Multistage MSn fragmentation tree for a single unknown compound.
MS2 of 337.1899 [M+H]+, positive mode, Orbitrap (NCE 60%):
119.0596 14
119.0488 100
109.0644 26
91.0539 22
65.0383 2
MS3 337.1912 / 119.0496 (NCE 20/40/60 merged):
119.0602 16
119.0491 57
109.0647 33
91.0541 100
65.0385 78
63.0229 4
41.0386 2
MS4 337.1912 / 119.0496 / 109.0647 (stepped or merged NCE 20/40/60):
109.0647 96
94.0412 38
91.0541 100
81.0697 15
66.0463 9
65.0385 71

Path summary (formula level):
C21H25N2O2+, minus C13H18N2O gives C8H7O+
formula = C21H24N2O2
smiles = Cc1cccc(C(=O)N2CCCN(C(=O)c3cccc(C)c3)CC2)c1
